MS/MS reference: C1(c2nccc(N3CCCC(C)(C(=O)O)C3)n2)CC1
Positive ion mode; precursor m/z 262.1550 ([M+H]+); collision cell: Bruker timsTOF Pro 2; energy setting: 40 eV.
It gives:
5-30% at m/z 70.029 / 149.097 / 188.119 / 202.134.
30-100% at m/z 98.097 / 148.088 / 216.150 / 262.156.
Ion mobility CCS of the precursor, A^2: 158.7
